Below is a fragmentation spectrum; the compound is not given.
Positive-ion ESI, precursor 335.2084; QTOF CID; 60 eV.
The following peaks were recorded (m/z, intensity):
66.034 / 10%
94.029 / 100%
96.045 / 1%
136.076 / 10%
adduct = [M+H]+
formula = C17H26N4O3
smiles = CC(C)n1cccc1C(=O)N1CCN(C2(C(N)=O)CCOC2)CC1
